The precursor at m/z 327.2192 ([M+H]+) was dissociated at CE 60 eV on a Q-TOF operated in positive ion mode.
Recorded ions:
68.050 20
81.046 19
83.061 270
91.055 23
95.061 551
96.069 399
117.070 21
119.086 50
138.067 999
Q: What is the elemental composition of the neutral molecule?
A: C19H26N4O
Q: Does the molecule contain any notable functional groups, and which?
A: urea, benzene ring, piperidine, imidazole
Q: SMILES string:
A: CCc1ccc(C2CCCN(C(=O)NCc3cncn3C)C2)cc1
